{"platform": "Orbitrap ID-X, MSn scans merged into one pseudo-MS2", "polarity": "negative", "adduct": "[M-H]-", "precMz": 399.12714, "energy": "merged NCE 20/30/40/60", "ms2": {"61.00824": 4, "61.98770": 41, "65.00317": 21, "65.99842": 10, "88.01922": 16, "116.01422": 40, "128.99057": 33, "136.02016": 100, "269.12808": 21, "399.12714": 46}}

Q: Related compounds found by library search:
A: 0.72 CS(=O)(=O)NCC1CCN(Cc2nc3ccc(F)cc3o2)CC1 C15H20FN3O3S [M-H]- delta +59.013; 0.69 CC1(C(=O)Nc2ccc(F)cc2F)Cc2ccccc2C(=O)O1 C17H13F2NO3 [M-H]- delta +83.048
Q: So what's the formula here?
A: C22H22ClFN2O2
Q: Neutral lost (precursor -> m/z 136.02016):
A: C15H18ClNO
Q: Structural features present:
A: amide, benzene ring, aryl fluoride, aryl chloride
Q: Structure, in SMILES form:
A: O=C(NCc1ccc2c(c1)CCCN2C(=O)C1CCC1)c1cc(F)ccc1Cl
Q: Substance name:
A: 2-CHLORO-N-[(1-CYCLOBUTANECARBONYL-1,2,3,4-TETRAHYDROQUINOLIN-6-YL)METHYL]-5-FLUOROBENZAMIDE
